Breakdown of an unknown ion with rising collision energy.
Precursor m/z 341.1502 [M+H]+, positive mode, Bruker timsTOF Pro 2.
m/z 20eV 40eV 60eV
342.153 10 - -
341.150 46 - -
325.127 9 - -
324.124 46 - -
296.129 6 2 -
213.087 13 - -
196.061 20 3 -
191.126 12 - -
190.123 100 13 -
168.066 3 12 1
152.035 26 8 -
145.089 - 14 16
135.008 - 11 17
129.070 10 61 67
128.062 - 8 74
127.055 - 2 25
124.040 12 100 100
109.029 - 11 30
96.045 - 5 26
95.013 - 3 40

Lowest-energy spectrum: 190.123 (C12H16NO+) on top. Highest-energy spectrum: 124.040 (C6H6NO2+) on top.
Question: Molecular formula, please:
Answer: C19H20N2O4
Question: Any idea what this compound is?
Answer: 2-[3-({2,3-dihydrospiro[indene-1,2'-morpholin]-4'-yl}carbonyl)furan-2-yl]acetamide
Question: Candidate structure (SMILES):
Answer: NC(=O)Cc1occc1C(=O)N1CCOC2(CCc3ccccc32)C1
